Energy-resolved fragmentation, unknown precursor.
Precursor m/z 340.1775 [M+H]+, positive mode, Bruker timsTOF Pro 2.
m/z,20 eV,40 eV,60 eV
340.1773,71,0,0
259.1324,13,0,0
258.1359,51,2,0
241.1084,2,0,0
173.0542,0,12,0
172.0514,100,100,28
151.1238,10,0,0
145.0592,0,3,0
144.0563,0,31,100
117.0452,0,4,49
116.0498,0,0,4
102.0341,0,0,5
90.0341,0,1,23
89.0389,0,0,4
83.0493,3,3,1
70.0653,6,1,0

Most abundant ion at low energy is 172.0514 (C9H6N3O+); at high energy it is 144.0563 (C8H6N3+).
Q: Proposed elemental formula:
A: C18H21N5O2
Q: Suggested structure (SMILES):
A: CC1CC1C(=O)NC1CCN(C(=O)c2ccc(-c3ncn[nH]3)cc2)C1
